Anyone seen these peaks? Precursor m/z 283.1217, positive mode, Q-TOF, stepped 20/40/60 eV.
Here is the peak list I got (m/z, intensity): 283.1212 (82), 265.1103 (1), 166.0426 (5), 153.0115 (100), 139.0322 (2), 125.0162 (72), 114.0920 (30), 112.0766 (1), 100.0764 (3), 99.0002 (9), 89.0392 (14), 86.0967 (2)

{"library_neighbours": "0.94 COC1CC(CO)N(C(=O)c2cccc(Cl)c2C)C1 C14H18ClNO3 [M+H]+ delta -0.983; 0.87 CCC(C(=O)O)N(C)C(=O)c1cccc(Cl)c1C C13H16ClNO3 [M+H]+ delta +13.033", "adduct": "[M+H]+", "candidate_formulas": "C14H19ClN2O2 (+3.3 ppm), C9H20Cl2N6 (+6.3 ppm), C7H13F3N8O (-7.2 ppm), C9H16F6N2O (-8.0 ppm), C15H14N4O2 (+9.7 ppm); 27 CHNOPSFCl formulas within 10 ppm", "formula": "C14H19ClN2O2", "fragments": "153.0115 C8H6ClO+, 125.0162 C7H6Cl+, 114.0920 C6H12NO+", "rdbe": "6", "groups": "amide, tertiary amine, benzene ring, morpholine, aryl chloride", "smiles": "Cc1ccc(C(=O)NCC2CN(C)CCO2)cc1Cl"}
